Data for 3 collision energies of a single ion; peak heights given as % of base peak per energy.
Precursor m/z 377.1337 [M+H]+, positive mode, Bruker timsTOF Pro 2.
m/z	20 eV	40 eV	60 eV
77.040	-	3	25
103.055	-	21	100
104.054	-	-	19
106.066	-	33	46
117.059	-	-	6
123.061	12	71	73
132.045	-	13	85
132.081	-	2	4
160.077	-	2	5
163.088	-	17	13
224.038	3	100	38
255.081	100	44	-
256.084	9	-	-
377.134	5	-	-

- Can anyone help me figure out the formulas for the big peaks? 224.038 C10H10NO3S+; 123.061 C8H8F+
- Provide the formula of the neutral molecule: C19H21FN2O3S
- Structural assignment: CC(c1ccc(F)cc1)N(C)C(=O)c1ccc(N2CCCS2(=O)=O)cc1
